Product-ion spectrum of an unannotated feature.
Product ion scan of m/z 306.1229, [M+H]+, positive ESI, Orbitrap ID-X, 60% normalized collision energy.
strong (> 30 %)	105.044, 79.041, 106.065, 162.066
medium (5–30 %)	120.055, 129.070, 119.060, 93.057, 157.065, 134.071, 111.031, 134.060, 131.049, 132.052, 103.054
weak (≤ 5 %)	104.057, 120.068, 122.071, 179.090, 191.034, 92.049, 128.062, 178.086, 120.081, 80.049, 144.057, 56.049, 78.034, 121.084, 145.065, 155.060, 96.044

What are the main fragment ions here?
162.066 C8H8N3O+; 157.065 C11H9O+; 134.071 C7H8N3+; 129.070 C10H9+; 122.071 C6H8N3+; 120.055 C6H6N3+; 105.044 C6H5N2+; 79.041 C5H5N+
To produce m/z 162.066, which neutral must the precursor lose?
C10H8O
Elemental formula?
C18H15N3O2
Deduced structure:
O=C(COc1cccc2ccccc12)NN=Cc1cccnc1
